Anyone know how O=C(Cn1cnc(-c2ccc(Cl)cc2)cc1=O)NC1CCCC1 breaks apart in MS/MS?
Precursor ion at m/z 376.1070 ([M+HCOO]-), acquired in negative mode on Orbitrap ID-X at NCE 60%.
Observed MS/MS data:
strong (over 30%): 41.998 [CNO-] 44.998
medium (5 to 30%): 176.027 177.022 [C9H6ClN2-] 205.017 [C10H6ClN2O-] 219.033 [C11H8ClN2O-]
weak (up to 5%): 61.988 192.022
